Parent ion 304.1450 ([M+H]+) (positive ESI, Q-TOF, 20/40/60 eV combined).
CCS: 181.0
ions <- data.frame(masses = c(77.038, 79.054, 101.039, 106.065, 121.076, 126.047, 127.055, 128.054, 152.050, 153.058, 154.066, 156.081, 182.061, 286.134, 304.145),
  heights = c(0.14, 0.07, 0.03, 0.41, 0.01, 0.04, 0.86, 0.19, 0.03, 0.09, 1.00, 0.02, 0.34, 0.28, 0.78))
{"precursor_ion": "C19H18N3O+", "neutral_losses": "H2O (water) to 286.134", "formula": "C19H17N3O", "groups": "amide; benzene ring; pyridine", "smiles": "Cc1ccnc(CNC(=O)c2cncc(-c3ccccc3)c2)c1", "name": "N-[(4-methylpyridin-2-yl)methyl]-5-phenylpyridine-3-carboxamide"}
